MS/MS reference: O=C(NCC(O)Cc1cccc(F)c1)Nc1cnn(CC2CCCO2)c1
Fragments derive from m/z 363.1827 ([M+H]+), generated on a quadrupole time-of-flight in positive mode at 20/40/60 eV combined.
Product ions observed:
<mzs>363.183 345.172 194.093 170.098 152.088 135.061 109.045</mzs>
<intensities>100 14 57 32 27 36 84</intensities>
<assignment>"C18H24FN4O3+" "C18H22FN4O2+" "" "C9H13FNO+" "C9H11FN+" "C9H8F+" "C7H6F+"</assignment>
CCS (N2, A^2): 194.1
